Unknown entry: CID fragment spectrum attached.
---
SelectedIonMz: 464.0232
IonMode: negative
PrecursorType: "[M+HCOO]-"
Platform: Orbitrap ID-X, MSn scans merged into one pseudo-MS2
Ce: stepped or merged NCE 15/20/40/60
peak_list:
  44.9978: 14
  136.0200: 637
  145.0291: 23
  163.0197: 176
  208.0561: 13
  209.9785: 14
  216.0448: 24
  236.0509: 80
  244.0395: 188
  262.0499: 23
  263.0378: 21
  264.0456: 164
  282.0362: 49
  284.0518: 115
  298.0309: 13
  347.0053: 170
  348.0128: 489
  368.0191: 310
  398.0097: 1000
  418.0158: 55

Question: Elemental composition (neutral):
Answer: C17H10F5NO4S
Question: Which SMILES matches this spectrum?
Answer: N#Cc1cc(F)cc(Oc2ccc(S(=O)(=O)C(F)F)c3c2CC(F)(F)C3O)c1
Question: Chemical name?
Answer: (Rac)-PT2399
